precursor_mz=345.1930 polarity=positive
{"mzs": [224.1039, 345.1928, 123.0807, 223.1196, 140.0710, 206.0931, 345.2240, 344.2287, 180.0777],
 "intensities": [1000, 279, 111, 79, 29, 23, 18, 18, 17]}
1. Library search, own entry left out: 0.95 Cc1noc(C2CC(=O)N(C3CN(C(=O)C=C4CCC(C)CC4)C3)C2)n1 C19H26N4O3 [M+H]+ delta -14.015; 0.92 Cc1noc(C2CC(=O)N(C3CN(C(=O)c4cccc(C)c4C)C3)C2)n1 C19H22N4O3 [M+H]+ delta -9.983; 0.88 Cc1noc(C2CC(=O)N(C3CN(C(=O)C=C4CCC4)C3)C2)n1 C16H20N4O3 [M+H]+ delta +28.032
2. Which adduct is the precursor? [M+H]+
3. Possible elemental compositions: C18H24N4O3 (+2.6 ppm), C18H32O2S2 (+3.9 ppm), C9H29N8O2PS (-4.2 ppm), C15H30F2O4S (+7.1 ppm), C15H26ClFN6 (-10.0 ppm); 42 CHNOPSFCl formulas within 10 ppm
4. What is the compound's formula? C18H24N4O3
5. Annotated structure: Cc1noc(C2CC(=O)N(C3CN(C(=O)C=C4CCCCC4)C3)C2)n1
6. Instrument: Bruker timsTOF Pro 2
7. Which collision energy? 20 eV
8. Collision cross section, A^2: 187.4
